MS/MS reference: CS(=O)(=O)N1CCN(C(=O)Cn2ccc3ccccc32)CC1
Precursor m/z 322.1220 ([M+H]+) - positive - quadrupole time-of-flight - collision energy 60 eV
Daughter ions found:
77.039	14
103.054	22
117.058	4
128.050	6
130.066	100
173.016	2
